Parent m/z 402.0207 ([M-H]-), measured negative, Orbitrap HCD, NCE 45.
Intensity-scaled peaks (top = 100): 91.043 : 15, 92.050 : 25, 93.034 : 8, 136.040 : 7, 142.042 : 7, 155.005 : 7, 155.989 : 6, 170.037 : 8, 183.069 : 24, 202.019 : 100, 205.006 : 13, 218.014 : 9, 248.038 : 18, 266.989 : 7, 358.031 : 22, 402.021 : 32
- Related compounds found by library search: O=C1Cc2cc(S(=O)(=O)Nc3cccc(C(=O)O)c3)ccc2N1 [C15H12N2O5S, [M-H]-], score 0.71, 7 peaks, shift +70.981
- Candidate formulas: C19H14ClNO5S (-0.4 ppm), C10H15F5NO6PS (+0.5 ppm), C11H9F4N3O9 (+1.2 ppm), C14H11F2N3O7S (-1.5 ppm), C12H14ClN7O3S2 (-2.1 ppm); 112 CHNOPSFCl formulas within 5 ppm
- what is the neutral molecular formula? C19H14ClNO5S
- What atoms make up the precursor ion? C19H13ClNO5S-
- Detected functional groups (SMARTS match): carboxylic acid; aniline nitrogen; sulfonamide; benzene ring; aryl chloride
- Structural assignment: O=C(O)c1cccc(NS(=O)(=O)c2ccc(Oc3ccccc3Cl)cc2)c1
